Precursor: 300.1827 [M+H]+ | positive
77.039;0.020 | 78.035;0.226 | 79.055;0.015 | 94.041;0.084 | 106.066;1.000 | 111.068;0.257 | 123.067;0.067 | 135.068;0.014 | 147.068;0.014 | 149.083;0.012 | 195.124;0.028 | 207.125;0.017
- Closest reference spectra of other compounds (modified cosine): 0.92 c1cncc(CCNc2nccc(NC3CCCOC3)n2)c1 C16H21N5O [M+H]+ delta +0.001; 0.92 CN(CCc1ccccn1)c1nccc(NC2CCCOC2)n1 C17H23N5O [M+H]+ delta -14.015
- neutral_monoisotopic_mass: 299.1746
- What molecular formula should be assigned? C16H21N5O
- Ring/double-bond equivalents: 9
- Elucidated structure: c1ccc(CCNc2nccc(NC3CCCOC3)n2)nc1
- Name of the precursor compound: N4-(oxan-3-yl)-N2-[2-(pyridin-2-yl)ethyl]pyrimidine-2,4-diamine
- Which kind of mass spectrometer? Bruker timsTOF Pro 2
- CE: 60 eV
- Collision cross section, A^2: 175.0
